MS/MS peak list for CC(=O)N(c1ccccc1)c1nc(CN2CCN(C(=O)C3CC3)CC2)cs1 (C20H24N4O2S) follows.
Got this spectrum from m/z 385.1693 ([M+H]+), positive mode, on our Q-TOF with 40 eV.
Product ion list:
**Large, 30-100%** 189.0487 [C10H9N2S+]
**Medium, 5-30%** 128.0171,191.0469,231.0591 [C12H11N2OS+]
CCS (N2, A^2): 193.2
